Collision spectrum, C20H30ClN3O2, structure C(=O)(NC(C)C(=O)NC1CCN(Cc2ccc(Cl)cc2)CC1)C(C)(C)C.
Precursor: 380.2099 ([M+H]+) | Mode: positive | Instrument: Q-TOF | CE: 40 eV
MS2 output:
Abundant: 125.0158 128.1076 208.0898
Less abundant: 225.1167
Low abundance: 85.0652 156.1028 235.1008 296.1535 380.2112
